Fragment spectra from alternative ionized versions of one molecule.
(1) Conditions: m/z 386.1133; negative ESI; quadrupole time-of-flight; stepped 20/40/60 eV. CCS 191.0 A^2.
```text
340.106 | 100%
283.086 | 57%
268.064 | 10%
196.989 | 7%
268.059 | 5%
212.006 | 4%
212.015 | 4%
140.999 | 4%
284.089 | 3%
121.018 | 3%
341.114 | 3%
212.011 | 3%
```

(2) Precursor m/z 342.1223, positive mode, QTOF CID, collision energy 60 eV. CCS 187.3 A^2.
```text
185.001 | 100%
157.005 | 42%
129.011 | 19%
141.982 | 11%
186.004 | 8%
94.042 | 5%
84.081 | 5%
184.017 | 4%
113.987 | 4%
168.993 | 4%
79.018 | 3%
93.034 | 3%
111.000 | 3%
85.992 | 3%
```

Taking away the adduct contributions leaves 341.1151 from 386.1133 as [M+HCOO]-, 341.1150 from 342.1223 as [M+H]+.
Q: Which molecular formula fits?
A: C15H20ClN3O4
Q: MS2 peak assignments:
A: from the [M+HCOO]- precursor, 341.114 C15H20ClN3O4-, 340.106 C15H19ClN3O4-, 283.086 C13H16ClN2O3-
Q: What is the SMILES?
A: COc1cc(C(=O)N2CCCC2CN)cc(Cl)c1OCC(N)=O
